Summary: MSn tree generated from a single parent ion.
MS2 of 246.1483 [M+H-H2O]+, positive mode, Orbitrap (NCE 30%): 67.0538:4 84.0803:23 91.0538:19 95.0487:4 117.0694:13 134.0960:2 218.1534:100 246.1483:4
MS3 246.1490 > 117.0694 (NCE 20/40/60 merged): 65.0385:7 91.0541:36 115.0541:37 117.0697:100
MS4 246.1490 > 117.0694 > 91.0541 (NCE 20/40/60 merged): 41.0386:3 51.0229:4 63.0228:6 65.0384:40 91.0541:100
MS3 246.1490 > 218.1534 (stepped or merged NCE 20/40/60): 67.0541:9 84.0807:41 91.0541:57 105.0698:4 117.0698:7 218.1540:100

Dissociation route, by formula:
C15H20NO2+ -(C6H11NO2)-> C9H9+ -(C2H2)-> C7H7+
C15H20NO2+ -(CO)-> C14H20NO+
What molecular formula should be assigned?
C15H21NO3
Suggested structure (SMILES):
C1CCCC1(NC(CO)Cc1ccccc1)C(=O)O
